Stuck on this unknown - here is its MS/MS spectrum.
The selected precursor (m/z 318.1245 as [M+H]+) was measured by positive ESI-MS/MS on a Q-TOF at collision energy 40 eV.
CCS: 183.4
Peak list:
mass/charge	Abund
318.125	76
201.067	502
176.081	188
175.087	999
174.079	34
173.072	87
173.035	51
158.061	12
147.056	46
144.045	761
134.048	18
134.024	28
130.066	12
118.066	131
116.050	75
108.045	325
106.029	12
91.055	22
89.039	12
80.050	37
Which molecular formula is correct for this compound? C19H15N3O2. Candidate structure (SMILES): O=C(Nc1ccc2oc(C3CC3)nc2c1)c1c[nH]c2ccccc12.
